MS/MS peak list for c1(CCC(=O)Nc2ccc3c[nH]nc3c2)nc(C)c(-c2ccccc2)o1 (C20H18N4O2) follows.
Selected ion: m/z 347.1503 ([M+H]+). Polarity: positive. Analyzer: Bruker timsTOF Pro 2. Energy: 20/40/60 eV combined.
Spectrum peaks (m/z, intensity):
strong (>30%): 103.0547 172.0763 214.0870 347.1506
medium (5-30%): 117.0705 329.1402
weak (<5%): 77.0393 115.0545 144.0812 170.0719
CCS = 192.2
